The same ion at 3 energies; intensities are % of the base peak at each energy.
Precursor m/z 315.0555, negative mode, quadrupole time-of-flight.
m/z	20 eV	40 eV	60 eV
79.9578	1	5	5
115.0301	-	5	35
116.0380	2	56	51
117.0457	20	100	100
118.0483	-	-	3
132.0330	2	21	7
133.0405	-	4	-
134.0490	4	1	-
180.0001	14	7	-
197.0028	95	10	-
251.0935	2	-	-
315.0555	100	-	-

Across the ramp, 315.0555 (C14H11N4O3S-) is the base peak at the low end and 117.0457 (C7H5N2-) at the high end.
1. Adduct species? [M-H]-
2. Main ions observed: 197.0028 C7H5N2O3S-, 180.0001 C7H4N2O2S-, 117.0457 C7H5N2-, 116.0380 C7H4N2-, 115.0301 C7H3N2-
3. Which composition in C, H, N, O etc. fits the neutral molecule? C14H12N4O3S
4. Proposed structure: NC(=O)c1ccccc1NS(=O)(=O)c1c[nH]c2ncccc12
